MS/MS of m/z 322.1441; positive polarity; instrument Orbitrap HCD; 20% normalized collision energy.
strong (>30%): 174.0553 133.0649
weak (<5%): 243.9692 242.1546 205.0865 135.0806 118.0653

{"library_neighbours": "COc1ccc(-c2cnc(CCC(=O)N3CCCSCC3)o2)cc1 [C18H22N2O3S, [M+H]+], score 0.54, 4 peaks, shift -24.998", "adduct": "[M+H]+", "candidate_formulas": "C12H21ClFN5O2 (+0.1 ppm), C20H19NO3 (+1.0 ppm), C18H21F2NS (+1.7 ppm), C10H20FN7O2S (-4.7 ppm); 19 CHNOPSFCl formulas within 5 ppm", "formula": "C20H19NO3", "name": "Auxinole", "smiles": "Cc1ccc(C(=O)CC(C(=O)O)c2c[nH]c3ccccc23)c(C)c1"}
